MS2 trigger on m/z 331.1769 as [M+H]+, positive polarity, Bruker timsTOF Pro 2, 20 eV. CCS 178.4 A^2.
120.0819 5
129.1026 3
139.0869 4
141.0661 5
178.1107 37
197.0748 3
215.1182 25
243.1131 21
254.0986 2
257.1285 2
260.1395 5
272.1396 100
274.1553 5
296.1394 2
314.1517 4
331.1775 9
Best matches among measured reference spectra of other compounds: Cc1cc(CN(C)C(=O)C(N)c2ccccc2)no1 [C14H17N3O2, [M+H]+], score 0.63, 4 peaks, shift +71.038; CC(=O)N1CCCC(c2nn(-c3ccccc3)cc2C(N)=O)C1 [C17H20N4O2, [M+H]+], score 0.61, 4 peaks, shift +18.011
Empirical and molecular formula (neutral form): C17H22N4O3
Annotated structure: C(CN(Cc1cc(=O)n(C)c(=O)n1C)c1cccc(C)c1)C(N)=O
